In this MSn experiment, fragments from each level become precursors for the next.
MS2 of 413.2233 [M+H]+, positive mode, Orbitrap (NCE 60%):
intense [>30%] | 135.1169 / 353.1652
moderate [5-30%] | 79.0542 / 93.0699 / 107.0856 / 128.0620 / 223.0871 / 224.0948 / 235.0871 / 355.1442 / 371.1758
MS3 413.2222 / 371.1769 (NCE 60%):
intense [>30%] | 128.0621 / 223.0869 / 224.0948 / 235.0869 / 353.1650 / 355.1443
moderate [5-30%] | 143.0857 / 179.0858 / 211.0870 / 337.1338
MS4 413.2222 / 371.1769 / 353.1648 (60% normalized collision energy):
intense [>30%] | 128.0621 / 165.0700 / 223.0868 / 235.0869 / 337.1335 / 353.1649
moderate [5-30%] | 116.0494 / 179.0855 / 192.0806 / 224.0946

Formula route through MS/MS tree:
C27H29N2O2+, minus C3H6 gives C24H23N2O2+, minus H2O gives C24H21N2O+
From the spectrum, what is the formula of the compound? C27H28N2O2. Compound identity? (E)-LHF-535. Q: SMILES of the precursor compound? CC(C)Oc1ccc(-n2cnc3cc(C=Cc4ccc(C(C)(C)O)cc4)ccc32)cc1.
